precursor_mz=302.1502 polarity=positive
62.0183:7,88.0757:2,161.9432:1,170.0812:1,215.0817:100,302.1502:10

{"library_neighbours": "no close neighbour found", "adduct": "[M+H]+", "neutral_mass": "301.1426", "formula": "C16H19N3O3", "precursor_ion": "C16H20N3O3+", "smiles": "COc1cc(CNC(=O)N2CCOCC2)c2ccccc2n1", "instrument": "Orbitrap ID-X", "collision_energy": "30% (normalized)"}
